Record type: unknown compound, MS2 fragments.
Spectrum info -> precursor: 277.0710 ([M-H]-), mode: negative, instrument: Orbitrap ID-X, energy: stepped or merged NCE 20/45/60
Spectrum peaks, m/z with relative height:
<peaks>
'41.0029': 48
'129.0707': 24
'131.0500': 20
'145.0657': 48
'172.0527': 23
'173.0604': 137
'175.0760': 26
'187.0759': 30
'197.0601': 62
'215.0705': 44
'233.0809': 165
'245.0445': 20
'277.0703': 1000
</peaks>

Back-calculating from [M-H]-, 277.0710 + 1.0073 yields a neutral mass of 278.0783 Da.
Formula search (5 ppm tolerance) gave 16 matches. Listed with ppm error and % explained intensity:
C9H15ClN4O4 +0.3 ppm, 93%
C8H15N4O5P +1.0 ppm, 100%
C6H17F2N4O2PS +1.7 ppm, 90%
C15H15FO2S +2.1 ppm, 93%
C14H14O6 -2.7 ppm, 100%
Parsimony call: C14H14O6 (-2.7 ppm, RDBE 8) beats C8H15N4O5P, which covers the fragments equally but needs more heteroatom kinds.
Fragments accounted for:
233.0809 C13H13O4-, loss of carbon dioxide (CO2)
215.0705 C13H11O3-, loss of CH2O3
197.0601 C13H9O2-, loss of CH4O4
187.0759 C12H11O2-, loss of C2H2O4
173.0604 C11H9O2-, loss of C3H4O4
145.0657 C10H9O-, loss of C4H4O5
41.0029 C2HO-, loss of C12H12O5
Each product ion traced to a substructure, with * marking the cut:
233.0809 *c1c(O)cc(O)cc1C1=CC(O)C(O)CC1(*)C
Hence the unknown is CC12CC(O)C(O)C=C1c1cc(O)cc(O)c1C(=O)O2, corresponding to C14H14O6.
Heads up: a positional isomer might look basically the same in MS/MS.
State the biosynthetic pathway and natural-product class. Shikimates and Phenylpropanoids > Coumarins
What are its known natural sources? Alternaria alternata
